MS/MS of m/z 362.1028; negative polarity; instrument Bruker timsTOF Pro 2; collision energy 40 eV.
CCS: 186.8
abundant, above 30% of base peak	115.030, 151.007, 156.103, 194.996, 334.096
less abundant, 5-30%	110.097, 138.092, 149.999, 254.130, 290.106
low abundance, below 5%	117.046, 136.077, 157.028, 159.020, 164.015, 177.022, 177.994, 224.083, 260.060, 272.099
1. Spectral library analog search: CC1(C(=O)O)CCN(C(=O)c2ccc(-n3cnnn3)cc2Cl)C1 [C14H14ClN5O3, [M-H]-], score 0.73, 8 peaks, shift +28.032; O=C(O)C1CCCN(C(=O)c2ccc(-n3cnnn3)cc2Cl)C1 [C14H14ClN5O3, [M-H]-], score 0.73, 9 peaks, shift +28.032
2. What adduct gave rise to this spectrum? [M-H]-
3. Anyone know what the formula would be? C16H18ClN5O3
4. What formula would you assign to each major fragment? 156.103 C8H14NO2-, 138.092 C8H12NO-, 110.097 C7H12N-
5. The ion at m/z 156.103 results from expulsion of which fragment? C8H3ClN4O
6. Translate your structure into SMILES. O=C(O)CCC1CCCCN1C(=O)c1ccc(-n2cnnn2)cc1Cl
